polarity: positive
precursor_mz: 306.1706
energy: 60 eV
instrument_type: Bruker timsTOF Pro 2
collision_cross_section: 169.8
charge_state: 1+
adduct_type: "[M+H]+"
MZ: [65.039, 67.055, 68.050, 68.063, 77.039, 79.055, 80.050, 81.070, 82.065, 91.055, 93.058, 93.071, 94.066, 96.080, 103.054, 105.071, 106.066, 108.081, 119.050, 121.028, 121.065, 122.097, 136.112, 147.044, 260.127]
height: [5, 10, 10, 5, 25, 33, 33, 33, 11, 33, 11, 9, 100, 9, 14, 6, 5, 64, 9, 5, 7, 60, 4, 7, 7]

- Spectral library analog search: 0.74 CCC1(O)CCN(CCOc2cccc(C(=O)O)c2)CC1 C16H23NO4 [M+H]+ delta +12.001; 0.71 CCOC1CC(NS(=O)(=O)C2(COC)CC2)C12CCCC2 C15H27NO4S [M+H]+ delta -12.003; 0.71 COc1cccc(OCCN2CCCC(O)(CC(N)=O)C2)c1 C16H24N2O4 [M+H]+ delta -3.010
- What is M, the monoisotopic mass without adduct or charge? 305.1627
- Provide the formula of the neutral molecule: C17H23NO4
- Parent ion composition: C17H24NO4+
- Exercise: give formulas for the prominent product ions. 122.097 C8H12N+, 108.081 C7H10N+, 94.066 C6H8N+, 91.055 C7H7+, 79.055 C6H7+
- What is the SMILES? CC1C(O)CC2CCC1N2CCOc1cccc(C(=O)O)c1
